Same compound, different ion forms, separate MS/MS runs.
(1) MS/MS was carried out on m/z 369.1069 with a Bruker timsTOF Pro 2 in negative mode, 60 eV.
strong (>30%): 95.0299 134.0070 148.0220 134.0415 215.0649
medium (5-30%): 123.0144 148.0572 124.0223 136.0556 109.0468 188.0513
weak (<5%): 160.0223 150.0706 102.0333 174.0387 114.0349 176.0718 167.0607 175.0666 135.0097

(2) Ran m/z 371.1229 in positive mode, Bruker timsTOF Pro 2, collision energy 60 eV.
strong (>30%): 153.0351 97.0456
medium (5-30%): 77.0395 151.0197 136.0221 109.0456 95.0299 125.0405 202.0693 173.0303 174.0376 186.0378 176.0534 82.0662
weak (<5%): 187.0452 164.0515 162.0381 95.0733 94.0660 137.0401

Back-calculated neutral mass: 370.1142 from 369.1069 as [M-H]-, 370.1156 from 371.1229 as [M+H]+.
FORMULA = C20H19FN2O2S
FRAGMENTS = from the [M+H]+ precursor, 153.0351 C8H6FO2+, 151.0197 C8H4FO2+, 109.0456 C7H6F+, 97.0456 C6H6F+, 95.0299 C6H4F+
SMILES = c1ccc2sc(C3CCN(Cc4ccc(F)cc4C(=O)O)CC3)nc2c1
